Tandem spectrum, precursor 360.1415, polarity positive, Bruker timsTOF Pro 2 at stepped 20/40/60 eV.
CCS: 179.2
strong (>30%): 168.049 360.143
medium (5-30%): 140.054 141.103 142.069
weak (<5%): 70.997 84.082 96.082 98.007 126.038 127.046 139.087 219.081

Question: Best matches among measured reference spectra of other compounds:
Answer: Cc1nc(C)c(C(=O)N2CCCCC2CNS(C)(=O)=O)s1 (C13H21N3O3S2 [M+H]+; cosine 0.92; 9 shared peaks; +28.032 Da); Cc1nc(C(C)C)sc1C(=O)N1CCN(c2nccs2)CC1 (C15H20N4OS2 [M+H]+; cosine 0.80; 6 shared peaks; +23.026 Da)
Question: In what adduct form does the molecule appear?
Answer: [M+H]+
Question: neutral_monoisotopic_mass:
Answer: 359.1337
Question: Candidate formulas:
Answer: C15H22F5NOS (0.0 ppm), C15H25N3O3S2 (+1.4 ppm), C10H17F4N7O3 (+3.7 ppm), C11H25N3O8S (-5.6 ppm), C10H20ClF6N5 (+8.6 ppm); 74 CHNOPSFCl formulas within 10 ppm
Question: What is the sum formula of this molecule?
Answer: C15H25N3O3S2
Question: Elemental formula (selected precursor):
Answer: C15H26N3O3S2+
Question: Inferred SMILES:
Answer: Cc1nc(C(C)C)sc1C(=O)N1CCCCC1CNS(C)(=O)=O
